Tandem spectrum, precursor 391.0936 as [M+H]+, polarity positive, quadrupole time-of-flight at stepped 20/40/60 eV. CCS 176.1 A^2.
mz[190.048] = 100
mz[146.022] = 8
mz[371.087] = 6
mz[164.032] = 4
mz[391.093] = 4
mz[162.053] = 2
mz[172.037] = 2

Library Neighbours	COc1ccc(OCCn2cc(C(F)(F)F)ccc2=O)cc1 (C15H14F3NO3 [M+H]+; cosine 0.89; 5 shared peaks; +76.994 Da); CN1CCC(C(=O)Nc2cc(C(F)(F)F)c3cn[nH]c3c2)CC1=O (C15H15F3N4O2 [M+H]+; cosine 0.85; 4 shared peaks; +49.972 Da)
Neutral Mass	390.0861
Candidate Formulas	C16H17F3N2O4S (+0.5 ppm), C10H13F2N10O3P (-3.7 ppm), C11H15ClF4N6O3 (+8.4 ppm); 196 CHNOPSFCl formulas within 10 ppm
Formula	C16H17F3N2O4S
Fragments	371.087 C16H17F2N2O4S+, 190.048 C8H7F3NO+, 164.032 C6H5F3NO+, 146.022 C6H3F3N+
Smiles	CN(C)S(=O)(=O)c1ccc(OCCn2cc(C(F)(F)F)ccc2=O)cc1
